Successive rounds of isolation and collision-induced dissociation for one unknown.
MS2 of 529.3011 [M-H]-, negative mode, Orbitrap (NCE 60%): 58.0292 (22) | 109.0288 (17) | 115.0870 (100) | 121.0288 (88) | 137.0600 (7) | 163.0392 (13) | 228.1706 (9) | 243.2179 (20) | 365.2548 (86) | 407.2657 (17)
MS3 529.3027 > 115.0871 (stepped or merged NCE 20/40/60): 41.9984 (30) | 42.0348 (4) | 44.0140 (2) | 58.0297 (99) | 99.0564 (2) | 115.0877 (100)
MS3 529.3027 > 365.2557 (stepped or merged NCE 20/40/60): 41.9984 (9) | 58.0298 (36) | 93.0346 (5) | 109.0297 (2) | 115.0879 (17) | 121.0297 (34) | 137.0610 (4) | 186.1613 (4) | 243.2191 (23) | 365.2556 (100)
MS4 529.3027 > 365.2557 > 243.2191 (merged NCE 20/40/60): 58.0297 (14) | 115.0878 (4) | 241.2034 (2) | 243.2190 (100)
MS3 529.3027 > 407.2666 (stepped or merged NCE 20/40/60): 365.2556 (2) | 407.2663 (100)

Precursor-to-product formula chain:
C28H41N4O6- -(C23H30N2O5)-> C5H11N2O-
C28H41N4O6- -(C9H8O3)-> C19H33N4O3- -(C7H6O2)-> C12H27N4O-
C28H41N4O6- -(C7H6O2)-> C21H35N4O4-
What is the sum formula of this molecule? C28H42N4O6. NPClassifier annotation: Alkaloids / Ornithine alkaloids. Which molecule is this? Kukoamine B. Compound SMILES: C(CCCN(CCCN)C(=O)CCc1ccc(O)c(O)c1)NCCCNC(=O)CCc1ccc(O)c(O)c1.
